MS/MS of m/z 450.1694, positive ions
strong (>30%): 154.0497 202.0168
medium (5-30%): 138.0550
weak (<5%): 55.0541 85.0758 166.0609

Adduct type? [M+H]+. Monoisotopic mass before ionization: 449.1621. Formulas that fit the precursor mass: C21H27N3O6S (+0.1 ppm), C18H25F2N3O8 (+2.6 ppm), C13H26ClF2N7O6 (+4.5 ppm), C18H26ClF2N5O4 (-4.5 ppm); 97 CHNOPSFCl formulas within 5 ppm. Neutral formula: C21H27N3O6S. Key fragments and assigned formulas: 202.0168 C7H8NO4S+, 138.0550 C7H8NO2+. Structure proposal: CCOc1ccc(N(C)C(=O)C2CCCN2S(=O)(=O)c2cc(C(=O)OC)n(C)c2)cc1. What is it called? METHYL 4-({2-[(4-ETHOXYPHENYL)(METHYL)CARBAMOYL]PYRROLIDIN-1-YL}SULFONYL)-1-METHYL-1H-PYRROLE-2-CARBOXYLATE. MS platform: Orbitrap ID-X. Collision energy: NCE 60%.
